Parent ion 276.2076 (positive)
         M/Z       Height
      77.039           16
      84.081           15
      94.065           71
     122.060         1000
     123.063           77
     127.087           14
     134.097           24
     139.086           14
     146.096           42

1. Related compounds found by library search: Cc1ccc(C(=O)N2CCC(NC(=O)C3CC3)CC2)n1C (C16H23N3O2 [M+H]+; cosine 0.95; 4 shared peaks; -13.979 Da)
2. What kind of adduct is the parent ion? [M+H]+
3. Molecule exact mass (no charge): 275.1998
4. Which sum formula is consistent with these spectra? C16H25N3O
5. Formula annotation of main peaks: 122.060 C7H8NO+; 94.065 C6H8N+
6. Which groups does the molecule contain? amide, secondary amine, piperidine
7. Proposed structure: Cc1ccc(C(=O)N2CCC(NCC3CC3)CC2)n1C
8. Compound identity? N-(cyclopropylmethyl)-1-(1,5-dimethyl-1H-pyrrole-2-carbonyl)piperidin-4-amine
9. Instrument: Bruker timsTOF Pro 2
10. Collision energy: 40 eV
11. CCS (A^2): 167.3
